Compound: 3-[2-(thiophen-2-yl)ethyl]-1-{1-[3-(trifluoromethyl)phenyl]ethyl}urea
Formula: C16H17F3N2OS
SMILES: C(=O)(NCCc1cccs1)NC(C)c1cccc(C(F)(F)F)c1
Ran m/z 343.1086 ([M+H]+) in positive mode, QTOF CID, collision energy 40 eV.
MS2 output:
**INTENSE (>30%)** 111.027 [C6H7S+]
**MODERATE (5-30%)** 173.058 [C9H8F3+], 153.052, 133.045 [C9H6F+]
**FAINT (<5%)** 113.022, 77.038 [C6H5+], 99.026 [C5H7S+]
Ion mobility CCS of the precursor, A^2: 170.9
